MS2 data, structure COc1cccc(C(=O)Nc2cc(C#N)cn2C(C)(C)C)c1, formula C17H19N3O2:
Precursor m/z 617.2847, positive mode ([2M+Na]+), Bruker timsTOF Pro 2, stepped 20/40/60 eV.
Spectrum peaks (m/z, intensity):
320.1377	100%
242.0931	18%
135.0462	10%
243.0911	4%
Collision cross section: 257.1
